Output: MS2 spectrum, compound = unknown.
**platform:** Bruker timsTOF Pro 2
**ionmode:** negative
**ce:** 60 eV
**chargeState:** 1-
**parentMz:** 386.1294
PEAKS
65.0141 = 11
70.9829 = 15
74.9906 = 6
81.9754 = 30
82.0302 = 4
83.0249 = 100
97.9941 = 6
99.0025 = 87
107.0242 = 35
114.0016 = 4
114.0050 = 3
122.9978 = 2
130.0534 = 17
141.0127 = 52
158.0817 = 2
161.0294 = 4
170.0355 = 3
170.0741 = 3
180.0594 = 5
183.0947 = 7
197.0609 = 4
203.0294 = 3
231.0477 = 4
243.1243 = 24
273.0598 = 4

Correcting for [M-H]-, the parent compound comes out at 386.1294 + 1.0073 = 387.1367 Da.
How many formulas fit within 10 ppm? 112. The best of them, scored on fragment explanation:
C18H21N5O3S +0.4 ppm, 100%
C15H22FN5O4S -2.5 ppm, 100%
C12H22N9O2PS +3.1 ppm, 100%
While C18H21N5O3S and C15H22FN5O4S explain an equal share of the peaks, the assignment goes to C18H21N5O3S (+0.4 ppm, RDBE 11).
Peak-by-peak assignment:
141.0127 C5H5N2OS-, loss of C13H15N3O2
130.0534 C8H6N2-, loss of C10H14N3O3S
99.0025 C3H3N2S-, loss of C15H17N3O3
97.9941 C3H2N2S-, loss of C15H18N3O3
83.0249 C3H3N2O-, loss of C15H17N3O2S
81.9754 C3NS-, loss of C15H20N4O3
65.0141 C3HN2-, loss of C15H19N3O3S
Record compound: N-{3-[(2-carbamoylpyrrolidin-1-yl)methyl]phenyl}-2-acetamido-1,3-thiazole-4-carboxamide [C18H21N5O3S] c1ccc(NC(=O)c2csc(NC(C)=O)n2)cc1CN1CCCC1C(N)=O
